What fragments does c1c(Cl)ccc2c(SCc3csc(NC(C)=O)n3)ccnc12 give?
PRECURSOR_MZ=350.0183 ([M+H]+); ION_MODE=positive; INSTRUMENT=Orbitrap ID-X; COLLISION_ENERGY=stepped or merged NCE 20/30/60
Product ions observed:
| M/Z | Int. |
| --- | --- |
| 113.0164 | 999 |
| 155.0271 | 946 |
| 350.0177 | 480 |
| 195.9981 | 134 |
| 70.9946 | 59 |
| 43.0178 | 49 |
| 86.0055 | 43 |
| 290.9813 | 43 |
| 96.0441 | 28 |
| 68.0491 | 27 |
| 69.0444 | 24 |
